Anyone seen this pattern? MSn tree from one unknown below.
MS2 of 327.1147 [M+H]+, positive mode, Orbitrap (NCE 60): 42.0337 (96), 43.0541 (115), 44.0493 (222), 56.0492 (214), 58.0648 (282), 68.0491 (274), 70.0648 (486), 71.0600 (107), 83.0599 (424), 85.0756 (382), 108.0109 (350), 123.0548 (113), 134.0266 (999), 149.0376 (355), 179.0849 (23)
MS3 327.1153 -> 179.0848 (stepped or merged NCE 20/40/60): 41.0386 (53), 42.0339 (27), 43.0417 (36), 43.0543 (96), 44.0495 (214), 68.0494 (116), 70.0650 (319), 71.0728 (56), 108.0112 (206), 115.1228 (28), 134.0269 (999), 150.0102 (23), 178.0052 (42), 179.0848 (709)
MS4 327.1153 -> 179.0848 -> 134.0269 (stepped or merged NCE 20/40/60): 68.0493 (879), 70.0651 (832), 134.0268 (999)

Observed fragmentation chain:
C10H23N4O4S2+ -(C4H8N2O2S)-> C6H15N2O2S+ -(C2H7N)-> C4H8NO2S+
- Which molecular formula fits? C10H22N4O4S2
- Any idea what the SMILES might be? CN(C)S(=O)(=O)N1CCN(S(=O)(=O)N2CCCC2)CC1
